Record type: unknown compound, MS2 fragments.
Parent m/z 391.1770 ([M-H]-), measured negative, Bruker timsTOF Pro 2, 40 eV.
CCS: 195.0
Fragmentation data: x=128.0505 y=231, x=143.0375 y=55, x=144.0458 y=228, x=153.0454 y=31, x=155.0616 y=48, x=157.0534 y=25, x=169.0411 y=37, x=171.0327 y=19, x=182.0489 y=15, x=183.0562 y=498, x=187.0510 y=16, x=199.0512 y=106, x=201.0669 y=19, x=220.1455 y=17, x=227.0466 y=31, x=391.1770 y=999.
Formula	C22H24N4O3
Groups	amide; phenol; benzene ring; pyridine; piperidine
Smiles	Cn1cccc1C1CCCCN1C(=O)CNC(=O)c1cnc2ccccc2c1O
